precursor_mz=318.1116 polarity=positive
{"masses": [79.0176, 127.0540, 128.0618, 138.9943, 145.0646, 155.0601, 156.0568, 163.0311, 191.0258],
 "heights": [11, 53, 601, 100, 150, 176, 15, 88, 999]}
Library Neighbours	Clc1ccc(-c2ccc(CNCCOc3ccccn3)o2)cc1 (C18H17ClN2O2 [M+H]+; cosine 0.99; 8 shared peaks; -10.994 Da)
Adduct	[M+H]+
Formula	C15H16ClN5O
Fragments	191.0258 C11H8ClO+, 145.0646 C10H9O+, 128.0618 C10H8+
Smiles	CCCn1nnnc1NCc1ccc(-c2ccccc2Cl)o1
Instrument	Orbitrap ID-X
Collision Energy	NCE 60%
